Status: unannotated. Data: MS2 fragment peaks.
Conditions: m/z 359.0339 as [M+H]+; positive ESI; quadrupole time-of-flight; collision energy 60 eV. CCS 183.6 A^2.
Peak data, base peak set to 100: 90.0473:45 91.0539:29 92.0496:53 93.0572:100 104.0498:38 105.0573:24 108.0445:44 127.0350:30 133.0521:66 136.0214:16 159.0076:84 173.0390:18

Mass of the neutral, [M+H]+ basis: 359.0339 - 1.0073 = 358.0266 Da
Formula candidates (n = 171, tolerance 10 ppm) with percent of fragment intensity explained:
C13H11FN2O7S -1.3 ppm, 100%
C16H10N2O6S +1.9 ppm, 100%
C17H6N6O2S -1.9 ppm, 100%
C11H5F3N6O5 -2.0 ppm, 100%
C14H12F2N2O3S2 +2.5 ppm, 100%
No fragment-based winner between C14H12F2N2O3S2 and C16H10N2O6S; C14H12F2N2O3S2 is assigned (+2.5 ppm, RDBE 9).
Formulas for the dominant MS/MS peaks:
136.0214 C7H6NS+, loss of C7H7F2NO3S
133.0521 C8H7NO+, loss of C6H6F2NO2S2
105.0573 C7H7N+, loss of C7H6F2NO3S2
104.0498 C7H6N+, loss of C7H7F2NO3S2
93.0572 C6H7N+, loss of C8H6F2NO3S2
92.0496 C6H6N+, loss of C8H7F2NO3S2
Conclusion: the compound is NS(=O)(=O)c1ccc(NC(=O)CSc2ccc(F)cc2F)cc1, formula C14H12F2N2O3S2.
Caveat: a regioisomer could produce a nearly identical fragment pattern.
